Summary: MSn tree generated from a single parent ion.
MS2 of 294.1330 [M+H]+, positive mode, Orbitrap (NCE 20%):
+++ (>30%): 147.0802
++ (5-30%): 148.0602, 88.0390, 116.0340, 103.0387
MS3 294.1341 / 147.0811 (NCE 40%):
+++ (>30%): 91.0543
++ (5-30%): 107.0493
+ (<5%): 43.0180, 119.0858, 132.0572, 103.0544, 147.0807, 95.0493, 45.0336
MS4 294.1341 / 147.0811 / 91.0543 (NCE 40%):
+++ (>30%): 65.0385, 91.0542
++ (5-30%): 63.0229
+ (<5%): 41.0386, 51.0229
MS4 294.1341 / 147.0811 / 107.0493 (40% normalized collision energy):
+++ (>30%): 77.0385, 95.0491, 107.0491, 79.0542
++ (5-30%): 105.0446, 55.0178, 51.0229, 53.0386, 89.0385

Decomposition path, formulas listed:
C15H20NO5+, minus C5H9NO4 gives C10H11O+, minus C3H4O gives C7H7+
C15H20NO5+, minus C5H9NO4 gives C10H11O+, minus C3H4 gives C7H7O+
Q: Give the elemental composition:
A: C15H19NO5
Q: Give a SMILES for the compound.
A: COC(=O)COCC(=O)NC1CC(C)Oc2ccccc21
